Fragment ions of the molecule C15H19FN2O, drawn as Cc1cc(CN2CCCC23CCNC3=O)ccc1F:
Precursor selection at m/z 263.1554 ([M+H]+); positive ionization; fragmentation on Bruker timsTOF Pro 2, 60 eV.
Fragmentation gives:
(123.0612 100) (C8H8F+)
(77.0392 52)
(103.0548 39) (C8H7+)
(97.0452 14) (C6H6F+)
(101.0389 6) (C8H5+)
(95.0296 5) (C6H4F+)
(121.0455 5) (C8H6F+)
(102.0465 5) (C8H6+)
(94.0656 3) (C6H8N+)
(75.0236 2)
CCS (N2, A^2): 160.7
